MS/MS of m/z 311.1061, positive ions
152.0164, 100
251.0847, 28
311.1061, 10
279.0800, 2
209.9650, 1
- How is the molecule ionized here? [M+H]+
- Formula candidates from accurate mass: C14H18N2O4S (+0.3 ppm), C12H20F2N2OS2 (+1.0 ppm), C17H14F4O (+2.4 ppm), C9H18F4N2O3S (+4.5 ppm); 29 CHNOPSFCl formulas within 5 ppm
- Formula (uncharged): C14H18N2O4S
- Peak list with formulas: 251.0847 C12H15N2O2S+, 152.0164 C7H6NOS+
- Which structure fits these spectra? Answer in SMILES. COC(=O)C1CC(OC)CN1C(=O)c1cccnc1SC
- Instrument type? Orbitrap ID-X
- Energy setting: 20% (normalized)
